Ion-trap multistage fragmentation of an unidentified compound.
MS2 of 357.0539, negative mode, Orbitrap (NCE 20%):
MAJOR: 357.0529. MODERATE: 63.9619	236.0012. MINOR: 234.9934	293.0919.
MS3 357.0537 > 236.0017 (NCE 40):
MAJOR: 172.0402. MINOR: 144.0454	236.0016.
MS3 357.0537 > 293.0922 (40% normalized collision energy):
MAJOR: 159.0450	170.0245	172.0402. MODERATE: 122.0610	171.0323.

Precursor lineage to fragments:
C17H13N2O5S- -(C7H7NO)-> C10H6NO4S-
ADDUCT	[M-H]-
FORMULA	C17H14N2O5S
SMILES	Cc1ccc(O)c(N=Nc2c(O)cc(S(=O)(=O)O)c3ccccc23)c1
NAME	Calmagite
